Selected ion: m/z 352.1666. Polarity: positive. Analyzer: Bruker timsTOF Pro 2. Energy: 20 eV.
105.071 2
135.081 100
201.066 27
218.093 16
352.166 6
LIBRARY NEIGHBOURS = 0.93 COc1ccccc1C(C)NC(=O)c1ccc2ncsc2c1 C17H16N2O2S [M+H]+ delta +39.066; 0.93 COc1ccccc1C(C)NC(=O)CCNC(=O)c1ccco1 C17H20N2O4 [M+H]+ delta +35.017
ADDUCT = [M+H]+
CANDIDATE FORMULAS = C20H21N3O3 (+2.9 ppm), C15H27FNO5P (-5.0 ppm), C11H24F3N3O6 (-6.8 ppm), C25H21NO (-8.5 ppm); 52 CHNOPSFCl formulas within 10 ppm
FORMULA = C20H21N3O3
GROUPS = amide, methoxy, benzene ring, pyrimidine
SMILES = COc1ccc(C(C)NC(=O)CCc2nc3ccccc3c(=O)[nH]2)cc1
NAME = N-[1-(4-methoxyphenyl)ethyl]-3-(4-oxo-3,4-dihydroquinazolin-2-yl)propanamide
